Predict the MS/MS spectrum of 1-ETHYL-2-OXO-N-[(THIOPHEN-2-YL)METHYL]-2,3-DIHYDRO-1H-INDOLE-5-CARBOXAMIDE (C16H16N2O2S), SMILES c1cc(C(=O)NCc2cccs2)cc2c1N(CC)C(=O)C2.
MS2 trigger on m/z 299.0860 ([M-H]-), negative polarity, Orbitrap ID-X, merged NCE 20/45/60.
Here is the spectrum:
- large: 299.0856 [C16H15N2O2S-], 271.0535 [C14H11N2O2S-], 132.0447 [C8H6NO-]
- medium: 160.0759 [C10H10NO-], 41.9980 [CNO-], 131.0370 [C8H5NO-], 159.0682 [C10H9NO-], 270.0462 [C14H10N2O2S-]
